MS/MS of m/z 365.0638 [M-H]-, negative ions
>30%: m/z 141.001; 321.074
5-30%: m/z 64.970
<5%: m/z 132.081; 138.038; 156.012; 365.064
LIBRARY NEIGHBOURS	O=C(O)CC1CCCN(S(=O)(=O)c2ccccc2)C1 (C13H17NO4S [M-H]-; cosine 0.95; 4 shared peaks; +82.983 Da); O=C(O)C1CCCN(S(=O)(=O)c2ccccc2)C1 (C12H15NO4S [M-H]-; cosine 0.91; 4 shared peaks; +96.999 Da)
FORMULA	C16H18N2O4S2
FRAGMENTS	321.074 C15H17N2O2S2-, 141.001 C6H5O2S-, 64.970 HO2S-
GROUPS	carboxylic acid; tertiary amine; sulfonamide; benzene ring; piperazine; thiophene
SMILES	O=C(O)c1sccc1CN1CCN(S(=O)(=O)c2ccccc2)CC1
NAME	3-{[4-(benzenesulfonyl)piperazin-1-yl]methyl}thiophene-2-carboxylic acid
INSTRUMENT	Orbitrap ID-X
COLLISION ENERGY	NCE 20%
